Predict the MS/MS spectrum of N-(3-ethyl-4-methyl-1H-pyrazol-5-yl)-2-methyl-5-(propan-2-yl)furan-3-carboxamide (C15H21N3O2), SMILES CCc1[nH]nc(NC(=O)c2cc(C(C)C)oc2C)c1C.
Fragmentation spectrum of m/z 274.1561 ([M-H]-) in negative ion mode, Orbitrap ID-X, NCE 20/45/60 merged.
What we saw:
        mz  INTENSITY Annotation
--------------------------------
   41.9981          3       CNO-
  123.0809          5    C8H11O-
  124.0875         16   C6H10N3-
  135.0432          4   C6H5N3O-
  150.0667         47   C7H8N3O-
  174.0668          7   C9H8N3O-
  204.1136          3 C11H14N3O-
  274.1554        100 C15H20N3O2-
